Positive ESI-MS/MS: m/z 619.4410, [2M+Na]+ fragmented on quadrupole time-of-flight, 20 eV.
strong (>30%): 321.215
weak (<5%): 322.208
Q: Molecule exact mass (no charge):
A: 298.2256
Q: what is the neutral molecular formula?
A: C16H30N2O3
Q: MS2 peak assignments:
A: 321.215 C16H30N2NaO3+
